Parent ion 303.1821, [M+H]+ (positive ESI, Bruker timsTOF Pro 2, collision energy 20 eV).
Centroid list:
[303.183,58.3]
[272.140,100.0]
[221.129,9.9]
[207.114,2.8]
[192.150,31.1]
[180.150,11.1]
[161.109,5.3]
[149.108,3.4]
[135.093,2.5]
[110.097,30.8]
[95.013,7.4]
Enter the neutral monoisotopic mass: 302.1743. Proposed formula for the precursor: C16H23N4O2+. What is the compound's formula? C16H22N4O2. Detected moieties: amide, tertiary amine, piperidine, furan, pyrazole. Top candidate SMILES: CN1CCCC(CNC(=O)c2ccoc2)C1c1ccnn1C. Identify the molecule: N-{[(2R,3S)-1-methyl-2-(1-methyl-1H-pyrazol-5-yl)piperidin-3-yl]methyl}furan-3-carboxamide.
